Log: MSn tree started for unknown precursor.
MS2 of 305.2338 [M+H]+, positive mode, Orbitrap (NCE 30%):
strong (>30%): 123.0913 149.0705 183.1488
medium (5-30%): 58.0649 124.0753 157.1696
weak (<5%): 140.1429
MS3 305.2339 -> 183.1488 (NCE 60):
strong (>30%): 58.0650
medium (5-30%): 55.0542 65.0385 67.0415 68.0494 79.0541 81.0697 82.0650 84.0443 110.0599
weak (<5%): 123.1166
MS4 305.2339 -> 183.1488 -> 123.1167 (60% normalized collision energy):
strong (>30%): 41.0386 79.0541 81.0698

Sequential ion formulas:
C17H29N4O+ -(C7H10N2)-> C10H19N2O+ -(CH4N2O)-> C9H15+
Anyone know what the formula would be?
C17H28N4O
Structure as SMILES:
Cc1cccnc1CNC(=O)NC1CC(C)(C)NC(C)(C)C1
